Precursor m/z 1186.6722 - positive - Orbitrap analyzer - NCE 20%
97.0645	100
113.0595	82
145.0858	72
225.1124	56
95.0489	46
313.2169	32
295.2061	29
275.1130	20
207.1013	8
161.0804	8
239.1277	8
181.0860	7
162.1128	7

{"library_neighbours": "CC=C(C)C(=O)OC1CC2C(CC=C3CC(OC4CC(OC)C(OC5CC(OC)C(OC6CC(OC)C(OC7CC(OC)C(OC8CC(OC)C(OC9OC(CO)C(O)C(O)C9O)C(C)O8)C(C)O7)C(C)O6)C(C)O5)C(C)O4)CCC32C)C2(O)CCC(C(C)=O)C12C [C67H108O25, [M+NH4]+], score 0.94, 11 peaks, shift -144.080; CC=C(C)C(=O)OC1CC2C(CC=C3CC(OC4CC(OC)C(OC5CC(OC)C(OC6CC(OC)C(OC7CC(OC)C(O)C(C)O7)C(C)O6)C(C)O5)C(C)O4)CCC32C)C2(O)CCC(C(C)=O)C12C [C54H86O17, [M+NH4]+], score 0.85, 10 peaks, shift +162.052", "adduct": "[M+NH4]+", "neutral_mass": "1168.6393", "formula": "C60H96O22", "np_class": "Terpenoids > Steroids", "groups": "ester; ketone; alcohol; methoxy; glycoside; steroid-type tetracycle", "smiles": "CC=C(C)C(=O)OC1CC2C(CC=C3CC(OC4CC(OC)C(OC5CC(OC)C(OC6CC(OC)C(OC7CC(OC)C(OC8OC(CO)C(O)C(O)C8O)C(C)O7)C(C)O6)C(C)O5)C(C)O4)CCC32C)C2(O)CCC(C(C)=O)C12C", "name": "Hoodigoside I", "reported_from": "Hoodia gordonii"}
